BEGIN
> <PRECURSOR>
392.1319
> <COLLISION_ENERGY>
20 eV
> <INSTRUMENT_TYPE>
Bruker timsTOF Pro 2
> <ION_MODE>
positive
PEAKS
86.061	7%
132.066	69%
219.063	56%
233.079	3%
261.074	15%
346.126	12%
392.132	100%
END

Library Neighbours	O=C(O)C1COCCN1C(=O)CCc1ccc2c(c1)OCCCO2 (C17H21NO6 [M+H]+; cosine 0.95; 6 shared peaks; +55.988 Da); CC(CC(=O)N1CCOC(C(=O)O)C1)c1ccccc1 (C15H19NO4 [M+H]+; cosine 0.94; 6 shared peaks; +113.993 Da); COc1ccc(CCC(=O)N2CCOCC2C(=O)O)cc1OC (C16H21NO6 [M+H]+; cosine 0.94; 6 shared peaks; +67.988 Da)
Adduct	[M+H]+
Formula	C17H20F3NO6
Name	4-{3-[3-methoxy-4-(2,2,2-trifluoroethoxy)phenyl]propanoyl}morpholine-2-carboxylic acid
Smiles	C(Oc1ccc(CCC(=O)N2CCOC(C(=O)O)C2)cc1OC)C(F)(F)F
